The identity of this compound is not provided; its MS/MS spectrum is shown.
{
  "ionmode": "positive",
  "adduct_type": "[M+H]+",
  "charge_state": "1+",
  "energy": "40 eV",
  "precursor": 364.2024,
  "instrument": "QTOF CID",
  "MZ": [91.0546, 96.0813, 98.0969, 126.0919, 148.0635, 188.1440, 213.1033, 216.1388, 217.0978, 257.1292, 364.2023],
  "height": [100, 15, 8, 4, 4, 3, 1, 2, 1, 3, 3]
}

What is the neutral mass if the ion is [M+H]+? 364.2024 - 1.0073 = 363.1951 Da.
Formula: C22H25N3O2, +1.2 ppm, RDBE 12 (one of 44 candidates at 10 ppm).
Identify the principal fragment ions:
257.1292 C15H17N2O2+, loss of C7H9N
188.1440 C13H18N+, loss of C9H8N2O2
148.0635 C8H8N2O+, loss of C14H18NO
126.0919 C7H12NO+, loss of C15H14N2O
98.0969 C6H12N+, loss of C16H14N2O2
96.0813 C6H10N+, loss of C16H16N2O2
91.0546 C7H7+, loss of C15H19N3O2; benzyl/tropylium
Which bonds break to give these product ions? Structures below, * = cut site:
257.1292 *CCC(C)(CC*)C(=O)Nc1ccc2c(c1)CC(=O)N2
188.1440 *C1(C)CCN(Cc2ccccc2)CC1
148.0635 *Nc1ccc2c(c1)CC(=O)N2
126.0919 *C(=O)C1(C)CCN(*)CC1
All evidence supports C22H25N3O2 with the connectivity CC1(C(=O)Nc2ccc3c(c2)CC(=O)N3)CCN(Cc2ccccc2)CC1.
